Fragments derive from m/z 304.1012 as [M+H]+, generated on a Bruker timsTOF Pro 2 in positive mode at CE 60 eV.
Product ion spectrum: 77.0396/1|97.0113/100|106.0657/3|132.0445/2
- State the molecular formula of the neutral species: C16H17NO3S
- Assigned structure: c1ccccc1N(Cc1ccsc1)C(=O)C(CC)C(=O)O
